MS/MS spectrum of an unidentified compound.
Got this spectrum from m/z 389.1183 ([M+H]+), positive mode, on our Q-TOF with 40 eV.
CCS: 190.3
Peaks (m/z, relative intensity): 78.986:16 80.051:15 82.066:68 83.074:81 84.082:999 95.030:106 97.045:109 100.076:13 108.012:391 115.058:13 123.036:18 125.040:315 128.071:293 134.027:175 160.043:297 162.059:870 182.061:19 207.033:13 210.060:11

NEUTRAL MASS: 388.1104
PRECURSOR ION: C16H22FN2O6S+
FORMULA: C16H21FN2O6S
RDBE: 7
GROUPS: carboxylic acid; amide; sulfonamide; benzene ring; piperidine; aryl fluoride
SMILES: CS(=O)(=O)N1CCC(N(CC(=O)O)C(=O)COc2ccc(F)cc2)CC1
